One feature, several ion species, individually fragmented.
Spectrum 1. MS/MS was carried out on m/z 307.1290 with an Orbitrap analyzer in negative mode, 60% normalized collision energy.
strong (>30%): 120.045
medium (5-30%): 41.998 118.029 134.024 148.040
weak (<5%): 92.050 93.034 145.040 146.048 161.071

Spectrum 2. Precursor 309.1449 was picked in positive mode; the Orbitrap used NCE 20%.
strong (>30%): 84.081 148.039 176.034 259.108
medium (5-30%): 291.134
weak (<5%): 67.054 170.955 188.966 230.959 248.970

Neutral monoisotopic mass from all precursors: 308.1363 from 307.1290 as [M-H]-; 308.1376 from 309.1449 as [M+H]+.
1. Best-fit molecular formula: C15H20N2O5
2. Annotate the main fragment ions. from the [M+H]+ precursor, 291.134 C15H19N2O4+, 259.108 C14H15N2O3+, 176.034 C9H6NO3+, 148.039 C8H6NO2+, 84.081 C5H10N+
3. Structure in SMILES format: COCCC(C)(O)CNC(=O)Cn1c(=O)oc2ccccc21
